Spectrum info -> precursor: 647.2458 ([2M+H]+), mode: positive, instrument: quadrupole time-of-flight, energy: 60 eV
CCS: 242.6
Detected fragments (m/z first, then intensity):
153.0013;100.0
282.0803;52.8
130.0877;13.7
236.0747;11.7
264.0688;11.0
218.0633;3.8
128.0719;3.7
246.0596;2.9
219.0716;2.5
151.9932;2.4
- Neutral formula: C16H21NO4S
- formula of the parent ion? C32H43N2O8S2+
- Top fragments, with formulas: 282.0803 C13H16NO4S+; 153.0013 C7H5O2S+; 130.0877 C6H12NO2+
- SMILES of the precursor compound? O=S(c1ccc(C(=O)N2CCC(C)(C(=O)O)C2)cc1)C(C)C
- Molecule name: 3-methyl-1-[4-(propane-2-sulfinyl)benzoyl]pyrrolidine-3-carboxylic acid
